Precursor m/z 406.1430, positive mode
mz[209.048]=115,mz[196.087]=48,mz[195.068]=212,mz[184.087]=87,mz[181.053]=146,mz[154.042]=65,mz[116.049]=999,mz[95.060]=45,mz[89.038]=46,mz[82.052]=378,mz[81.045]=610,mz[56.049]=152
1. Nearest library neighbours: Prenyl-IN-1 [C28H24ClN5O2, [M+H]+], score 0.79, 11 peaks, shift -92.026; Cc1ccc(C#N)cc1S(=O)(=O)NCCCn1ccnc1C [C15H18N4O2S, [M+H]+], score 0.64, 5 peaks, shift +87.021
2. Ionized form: [M+H]+
3. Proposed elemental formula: C22H20ClN5O
4. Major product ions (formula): 195.068 C10H12ClN2+, 116.049 C8H6N+, 82.052 C4H6N2+, 81.045 C4H5N2+, 56.049 C3H6N+
5. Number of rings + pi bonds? 15
6. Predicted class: Piperazines
7. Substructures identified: lactam, tertiary amine, nitrile, benzene ring, piperazine, imidazole, aryl chloride
8. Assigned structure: N#Cc1ccc(Cn2cncc2CN2CCN(c3cccc(Cl)c3)C(=O)C2)cc1
9. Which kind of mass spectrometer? Orbitrap ID-X
10. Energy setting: 60% (normalized)
